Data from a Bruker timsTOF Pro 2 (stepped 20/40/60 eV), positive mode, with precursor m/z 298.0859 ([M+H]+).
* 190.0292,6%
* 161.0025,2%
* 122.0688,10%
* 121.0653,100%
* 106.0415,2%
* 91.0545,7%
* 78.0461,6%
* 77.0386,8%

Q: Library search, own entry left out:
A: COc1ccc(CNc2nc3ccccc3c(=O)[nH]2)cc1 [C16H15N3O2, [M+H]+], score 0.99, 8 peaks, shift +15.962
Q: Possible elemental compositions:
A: C10H9F2N7O2 (+0.1 ppm), C12H15N3O4S (+1.0 ppm), C12H13ClFN5O (-2.2 ppm), C8H14F2N5O3P (-5.4 ppm); 46 CHNOPSFCl formulas within 10 ppm
Q: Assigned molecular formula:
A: C12H15N3O4S
Q: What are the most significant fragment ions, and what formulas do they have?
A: 121.0653 C8H9O+, 91.0545 C7H7+, 77.0386 C6H5+
Q: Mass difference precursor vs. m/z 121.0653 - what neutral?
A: C4H7N3O3S
Q: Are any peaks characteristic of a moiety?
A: 121.0653 = methoxybenzyl, 91.0545 = benzyl/tropylium, 77.0386 = phenyl
Q: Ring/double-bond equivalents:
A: 7
Q: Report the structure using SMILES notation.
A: Nc1noc(C)c1S(=O)(=O)NCc1ccc(OC)cc1
